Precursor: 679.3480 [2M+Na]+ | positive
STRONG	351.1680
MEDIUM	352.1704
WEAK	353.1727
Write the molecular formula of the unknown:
C19H24N2O3
Formula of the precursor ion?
C38H48N4NaO6+
What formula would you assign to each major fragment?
351.1680 C19H24N2NaO3+
Instrument:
Bruker timsTOF Pro 2
CE:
40 eV
CCS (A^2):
244.3
